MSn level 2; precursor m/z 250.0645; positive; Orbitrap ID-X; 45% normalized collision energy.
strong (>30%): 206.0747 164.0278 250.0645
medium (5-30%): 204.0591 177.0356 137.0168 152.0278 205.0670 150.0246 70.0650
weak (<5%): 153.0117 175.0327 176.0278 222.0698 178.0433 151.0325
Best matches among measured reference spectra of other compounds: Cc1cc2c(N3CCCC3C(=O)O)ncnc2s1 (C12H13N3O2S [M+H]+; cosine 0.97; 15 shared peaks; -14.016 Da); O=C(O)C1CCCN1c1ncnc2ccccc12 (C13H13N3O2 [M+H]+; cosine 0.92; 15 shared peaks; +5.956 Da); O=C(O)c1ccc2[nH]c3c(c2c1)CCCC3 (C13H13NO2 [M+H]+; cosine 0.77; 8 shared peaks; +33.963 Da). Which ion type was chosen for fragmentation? [M+H]+. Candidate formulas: C11H11N3O2S (+0.1 ppm), C6H14F2NO5P (-2.2 ppm), C19H7N (-2.5 ppm), C8H9F2N3O4 (+4.5 ppm); 14 CHNOPSFCl formulas within 5 ppm. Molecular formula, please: C11H11N3O2S. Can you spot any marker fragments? 70.0650 = pyrrolinium (proline/pyrrolidine immonium). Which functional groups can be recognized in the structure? carboxylic acid; pyrrolidine; thiophene; pyrimidine. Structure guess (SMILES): O=C(O)C1CCCN1c1ncnc2sccc12.
